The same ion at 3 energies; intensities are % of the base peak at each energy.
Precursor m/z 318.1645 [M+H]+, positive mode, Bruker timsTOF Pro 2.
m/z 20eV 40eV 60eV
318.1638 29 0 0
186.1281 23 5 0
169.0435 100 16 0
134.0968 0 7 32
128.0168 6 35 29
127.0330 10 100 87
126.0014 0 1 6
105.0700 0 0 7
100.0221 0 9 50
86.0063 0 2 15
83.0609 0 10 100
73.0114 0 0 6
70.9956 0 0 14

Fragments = 169.0435 C7H9N2OS+; 134.0968 C9H12N+; 127.0330 C5H7N2S+; 100.0221 C4H6NS+; 86.0063 C3H4NS+
Formula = C17H23N3OS
Smiles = CCN(Cc1csc(N(C)C(C)=O)n1)c1cc(C)ccc1C
